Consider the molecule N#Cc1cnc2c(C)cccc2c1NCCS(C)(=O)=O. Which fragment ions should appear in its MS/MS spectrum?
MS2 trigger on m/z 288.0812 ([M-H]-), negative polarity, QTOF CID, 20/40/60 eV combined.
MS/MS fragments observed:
288.0826(54) C14H14N3O2S-; 182.0726(100) C11H8N3-; 181.0651(8); 93.0022(49) C2H5O2S-; 78.9863(5) CH3O2S-; 77.9787(14) CH2O2S-
Collision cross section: 164.6
